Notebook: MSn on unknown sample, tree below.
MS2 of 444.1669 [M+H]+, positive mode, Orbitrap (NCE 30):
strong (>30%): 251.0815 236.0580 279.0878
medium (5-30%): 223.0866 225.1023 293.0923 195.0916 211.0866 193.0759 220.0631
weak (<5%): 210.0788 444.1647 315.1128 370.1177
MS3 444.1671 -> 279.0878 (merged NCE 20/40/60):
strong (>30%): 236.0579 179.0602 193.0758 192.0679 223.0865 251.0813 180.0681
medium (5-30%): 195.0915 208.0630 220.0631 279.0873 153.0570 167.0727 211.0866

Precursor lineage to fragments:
C24H22N5O4+ -(C9H11NO2)-> C15H11N4O2+
Predicted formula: C24H21N5O4
SMILES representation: c1c(NC(=O)c2nnn(-c3ccccc3OC)c2-c2ccccn2)cccc1C(=O)OCC
